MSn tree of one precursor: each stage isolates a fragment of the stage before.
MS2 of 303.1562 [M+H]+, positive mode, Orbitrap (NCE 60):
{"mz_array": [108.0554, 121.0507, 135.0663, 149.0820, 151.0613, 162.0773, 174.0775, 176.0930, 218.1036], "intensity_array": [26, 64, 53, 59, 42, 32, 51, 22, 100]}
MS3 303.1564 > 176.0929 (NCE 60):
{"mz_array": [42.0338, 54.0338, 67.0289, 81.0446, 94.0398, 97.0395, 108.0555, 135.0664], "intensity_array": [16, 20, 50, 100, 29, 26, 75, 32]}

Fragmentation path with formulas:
C14H19N6O2+ -(C6H9NO2)-> C8H10N5+
{"formula": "C14H18N6O2", "smiles": "c1(N2CCOC(C(=O)NC3CC3)C2)nccn2c(C)nnc12"}
